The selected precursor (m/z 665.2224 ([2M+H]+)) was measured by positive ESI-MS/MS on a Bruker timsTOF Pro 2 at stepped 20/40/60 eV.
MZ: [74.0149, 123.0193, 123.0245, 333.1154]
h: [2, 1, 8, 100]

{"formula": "C19H13FN4O", "precursor_ion": "C38H27F2N8O2+", "fragments": "123.0245 C7H4FO+", "smiles": "O=C(Nc1c(-c2ccccc2)nc2ncccn12)c1ccc(F)cc1"}
